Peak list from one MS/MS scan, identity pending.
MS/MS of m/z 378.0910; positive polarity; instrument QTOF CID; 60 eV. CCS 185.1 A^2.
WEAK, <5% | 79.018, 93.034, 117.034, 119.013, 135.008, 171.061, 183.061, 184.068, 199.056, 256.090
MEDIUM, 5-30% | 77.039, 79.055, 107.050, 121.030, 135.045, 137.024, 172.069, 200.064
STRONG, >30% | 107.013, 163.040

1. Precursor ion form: [M+H]+
2. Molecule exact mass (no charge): 377.0830
3. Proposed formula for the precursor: C19H18ClFNO4+
4. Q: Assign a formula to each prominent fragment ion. 200.064 C10H12ClFN+, 77.039 C6H5+
5. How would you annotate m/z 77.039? C6H5+
6. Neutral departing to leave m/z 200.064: C9H6O4
7. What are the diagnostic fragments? 77.039 = phenyl
8. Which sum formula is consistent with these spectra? C19H17ClFNO4
9. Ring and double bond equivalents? 11
10. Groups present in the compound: amide, benzene ring, morpholine, aryl fluoride, aryl chloride
11. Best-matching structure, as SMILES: c1(C2CN(C(=O)c3cccc4c3OCCO4)CCO2)ccc(F)c(Cl)c1
12. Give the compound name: 2-(3-chloro-4-fluorophenyl)-4-(2,3-dihydro-1,4-benzodioxine-5-carbonyl)morpholine
